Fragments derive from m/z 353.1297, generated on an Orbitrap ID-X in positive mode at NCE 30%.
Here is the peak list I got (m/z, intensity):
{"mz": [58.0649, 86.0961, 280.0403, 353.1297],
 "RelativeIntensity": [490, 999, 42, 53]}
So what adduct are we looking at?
[M+H]+
Formula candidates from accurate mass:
C14H25ClN2O4S (+0.2 ppm), C18H19F3N2S (+0.9 ppm), C14H22ClF5O2 (-1.2 ppm), C15H20F4N2OS (-2.3 ppm), C18H22FO4P (-4.4 ppm); 44 CHNOPSFCl formulas within 5 ppm
Predicted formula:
C18H19F3N2S
What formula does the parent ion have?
C18H20F3N2S+
Structurally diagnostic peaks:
58.0649 = dimethyliminium
Based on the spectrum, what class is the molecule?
Benzothiazines / Phenothiazines
Which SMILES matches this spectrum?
CN(C)CCCN1c2ccccc2Sc2ccc(C(F)(F)F)cc21
Name:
triflupromazine
